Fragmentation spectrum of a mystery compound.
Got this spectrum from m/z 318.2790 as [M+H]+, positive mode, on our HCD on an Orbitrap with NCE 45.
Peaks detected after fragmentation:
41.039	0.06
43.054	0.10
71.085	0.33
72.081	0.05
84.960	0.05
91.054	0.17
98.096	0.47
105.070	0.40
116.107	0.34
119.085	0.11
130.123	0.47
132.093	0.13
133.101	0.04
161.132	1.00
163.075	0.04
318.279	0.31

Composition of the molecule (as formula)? C21H35NO. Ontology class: Phenylpropanes. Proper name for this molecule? Amorolfine. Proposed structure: CCC(C)(C)c1ccc(CC(C)CN2CC(C)OC(C)C2)cc1.
